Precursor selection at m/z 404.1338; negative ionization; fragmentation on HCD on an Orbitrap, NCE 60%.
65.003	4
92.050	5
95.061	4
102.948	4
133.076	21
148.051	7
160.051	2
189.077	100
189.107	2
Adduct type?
[M-H]-
Formula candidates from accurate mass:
C19H18F3N5O2 (-0.5 ppm), C17H29ClN3O2PS (+1.0 ppm), C13H23N7O6S (-4.9 ppm); 67 CHNOPSFCl formulas within 5 ppm
Write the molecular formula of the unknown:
C19H18F3N5O2
Suggested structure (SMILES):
Cc1cc(C)n(-c2ccc(=O)n(CCNC(=O)c3cccc(C(F)(F)F)c3)n2)n1
